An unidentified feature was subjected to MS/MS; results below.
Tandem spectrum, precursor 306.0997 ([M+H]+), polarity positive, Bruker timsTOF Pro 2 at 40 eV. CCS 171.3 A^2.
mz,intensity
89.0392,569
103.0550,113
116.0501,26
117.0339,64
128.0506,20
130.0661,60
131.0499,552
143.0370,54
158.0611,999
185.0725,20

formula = C16H11N5O2
smiles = Cn1c(-c2nc(-c3cnccn3)no2)cc2ccccc2c1=O
